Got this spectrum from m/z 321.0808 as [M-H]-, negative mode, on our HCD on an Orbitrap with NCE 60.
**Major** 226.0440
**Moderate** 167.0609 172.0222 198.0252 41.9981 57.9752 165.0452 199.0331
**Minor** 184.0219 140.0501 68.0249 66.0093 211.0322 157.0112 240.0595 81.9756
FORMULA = C17H14N4OS
SMILES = Cc1ocnc1CNc1ncnc2sc(-c3ccccc3)cc12
